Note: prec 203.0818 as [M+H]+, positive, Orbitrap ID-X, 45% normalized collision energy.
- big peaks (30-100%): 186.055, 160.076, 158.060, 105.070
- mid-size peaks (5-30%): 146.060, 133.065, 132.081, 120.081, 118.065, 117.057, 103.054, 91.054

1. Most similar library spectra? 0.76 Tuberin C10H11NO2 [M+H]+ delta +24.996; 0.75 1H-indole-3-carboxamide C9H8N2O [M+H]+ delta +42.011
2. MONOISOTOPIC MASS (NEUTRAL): 202.0742
3. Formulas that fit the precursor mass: C11H10N2O2 (+1.5 ppm), C6H13F3N2S (-3.1 ppm), C8H11FN2O3 (-4.2 ppm), C8H14ClF3 (+4.5 ppm)
4. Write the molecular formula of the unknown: C11H10N2O2
5. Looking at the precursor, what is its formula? C11H11N2O2+
6. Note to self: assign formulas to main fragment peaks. 186.055 C11H8NO2+, 91.054 C7H7+
7. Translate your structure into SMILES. Cc1cccc(Oc2cnc(=O)[nH]c2)c1
8. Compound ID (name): Tolimidone
